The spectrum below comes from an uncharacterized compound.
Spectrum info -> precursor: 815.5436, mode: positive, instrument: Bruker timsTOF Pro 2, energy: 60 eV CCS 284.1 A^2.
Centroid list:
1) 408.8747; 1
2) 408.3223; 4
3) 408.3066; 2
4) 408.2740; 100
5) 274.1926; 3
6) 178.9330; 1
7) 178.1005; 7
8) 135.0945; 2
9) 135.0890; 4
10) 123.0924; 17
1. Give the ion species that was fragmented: [2M+H]+
2. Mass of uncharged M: 407.2685
3. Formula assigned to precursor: C48H67N10O2+
4. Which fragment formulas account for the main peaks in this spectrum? 408.2740 C24H34N5O+; 123.0924 C7H11N2+
5. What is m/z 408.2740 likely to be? C24H34N5O+
6. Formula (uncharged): C24H33N5O
7. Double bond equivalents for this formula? 11
8. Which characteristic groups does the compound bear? tertiary amine; urea; benzene ring; piperidine; pyrrolidine; imidazole
9. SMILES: C1CN(C(=O)NCc2cnc3n2CCCC3)CC12CCN(Cc1ccccc1)CC2
